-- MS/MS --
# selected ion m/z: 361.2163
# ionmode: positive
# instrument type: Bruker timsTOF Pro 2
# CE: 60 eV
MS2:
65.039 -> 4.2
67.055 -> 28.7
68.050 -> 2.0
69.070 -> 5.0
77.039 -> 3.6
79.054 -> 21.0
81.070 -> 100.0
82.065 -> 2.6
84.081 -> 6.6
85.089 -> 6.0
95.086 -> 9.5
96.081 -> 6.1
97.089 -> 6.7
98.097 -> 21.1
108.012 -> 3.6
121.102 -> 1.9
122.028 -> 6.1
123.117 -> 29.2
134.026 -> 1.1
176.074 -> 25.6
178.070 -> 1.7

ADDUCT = [M+H]+
CANDIDATE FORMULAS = C17H32N2O4S (+2.1 ppm), C14H31ClF2N4O2 (-3.7 ppm), C14H30F2N2O6 (+5.1 ppm), C18H33FN2S2 (+5.8 ppm), C14H28N6O5 (-8.6 ppm); 38 CHNOPSFCl formulas within 10 ppm
FORMULA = C17H32N2O4S
FRAGMENTS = 123.117 C9H15+, 81.070 C6H9+, 67.055 C5H7+
RDBE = 3
SMILES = CC(C)(C(=O)NCC1CCN(S(C)(=O)=O)CC1)C1CCC(O)CC1
